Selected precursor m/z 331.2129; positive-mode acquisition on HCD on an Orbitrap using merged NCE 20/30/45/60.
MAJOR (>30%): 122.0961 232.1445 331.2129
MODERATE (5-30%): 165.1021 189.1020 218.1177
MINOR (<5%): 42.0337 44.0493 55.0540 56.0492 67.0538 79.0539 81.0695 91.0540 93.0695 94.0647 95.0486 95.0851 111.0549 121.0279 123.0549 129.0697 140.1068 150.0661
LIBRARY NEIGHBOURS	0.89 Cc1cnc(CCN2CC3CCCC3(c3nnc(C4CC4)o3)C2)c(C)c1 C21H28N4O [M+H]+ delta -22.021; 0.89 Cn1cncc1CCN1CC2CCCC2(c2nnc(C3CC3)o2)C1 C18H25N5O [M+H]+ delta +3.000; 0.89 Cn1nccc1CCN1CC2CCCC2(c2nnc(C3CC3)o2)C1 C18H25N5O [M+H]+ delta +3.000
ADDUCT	[M+H]+
CANDIDATE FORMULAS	C18H26N4O2 (+0.1 ppm), C10H28ClFN8O (-0.7 ppm), C15H27FN4O3 (-3.3 ppm), C13H26F4N4O (+4.1 ppm); 13 CHNOPSFCl formulas within 5 ppm
FORMULA	C18H26N4O2
PRECURSOR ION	C18H27N4O2+
SMILES	O=C(CN1CC2CCCC2(c2nnc(C3CC3)o2)C1)NCC1CC1
